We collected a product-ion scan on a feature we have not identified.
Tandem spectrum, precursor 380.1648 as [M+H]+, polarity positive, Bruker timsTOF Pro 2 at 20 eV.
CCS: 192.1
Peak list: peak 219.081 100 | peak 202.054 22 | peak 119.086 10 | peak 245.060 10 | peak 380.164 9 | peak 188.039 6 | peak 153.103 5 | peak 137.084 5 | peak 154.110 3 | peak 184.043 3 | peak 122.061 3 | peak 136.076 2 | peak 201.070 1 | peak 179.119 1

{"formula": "C18H25N3O4S", "smiles": "c1(CC)cccc(CNC(=O)N2CC3(C2)C(C(=O)NC)CCS3(=O)=O)c1"}
